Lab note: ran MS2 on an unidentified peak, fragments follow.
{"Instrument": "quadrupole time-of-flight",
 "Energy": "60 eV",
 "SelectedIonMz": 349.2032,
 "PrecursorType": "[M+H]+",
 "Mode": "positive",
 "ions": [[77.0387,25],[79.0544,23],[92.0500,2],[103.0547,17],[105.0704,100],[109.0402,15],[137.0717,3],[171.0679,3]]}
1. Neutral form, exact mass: 348.1950
2. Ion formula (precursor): C21H25N4O+
3. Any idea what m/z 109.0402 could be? C5H5N2O+
4. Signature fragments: 77.0387 = phenyl
5. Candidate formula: C21H24N4O
6. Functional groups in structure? amide, benzene ring, pyridine, pyrazole
7. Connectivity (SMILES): C(c1ccccn1)N(Cc1ccccc1C)C(=O)c1cc(C)nn1CC
8. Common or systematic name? 1-ethyl-3-methyl-N-[(2-methylphenyl)methyl]-N-[(pyridin-2-yl)methyl]-1H-pyrazole-5-carboxamide
